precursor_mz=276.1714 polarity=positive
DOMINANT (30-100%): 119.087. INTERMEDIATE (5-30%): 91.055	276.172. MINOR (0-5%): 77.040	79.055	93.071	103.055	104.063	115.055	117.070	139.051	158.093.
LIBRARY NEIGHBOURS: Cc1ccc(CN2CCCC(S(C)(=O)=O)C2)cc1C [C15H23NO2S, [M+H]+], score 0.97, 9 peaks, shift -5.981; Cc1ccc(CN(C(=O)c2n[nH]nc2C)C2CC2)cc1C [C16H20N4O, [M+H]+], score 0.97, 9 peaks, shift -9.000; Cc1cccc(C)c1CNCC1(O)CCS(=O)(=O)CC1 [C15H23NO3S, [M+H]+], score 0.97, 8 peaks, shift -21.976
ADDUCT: [M+H]+
CANDIDATE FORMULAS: C12H22FN3O3 (-1.4 ppm), C15H21N3O2 (+2.7 ppm), C13H26NO3P (-3.3 ppm), C8H18FN9O (+8.3 ppm), C12H25N3O2S (-9.5 ppm); 9 CHNOPSFCl formulas within 10 ppm
FORMULA: C15H21N3O2
FRAGMENTS: 119.087 C9H11+; 117.070 C9H9+; 91.055 C7H7+
DIAGNOSTIC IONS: 91.055 = benzyl/tropylium; 77.040 = phenyl
GROUPS: amide, tertiary amine, benzene ring, pyrrolidine
SMILES: Cc1ccc(CN2CC(C(N)=O)C(C(N)=O)C2)c(C)c1
NAME: rac-(3R,4R)-1-[(2,4-dimethylphenyl)methyl]pyrrolidine-3,4-dicarboxamide
INSTRUMENT: Bruker timsTOF Pro 2
COLLISION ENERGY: 20/40/60 eV combined
CCS: 166.0
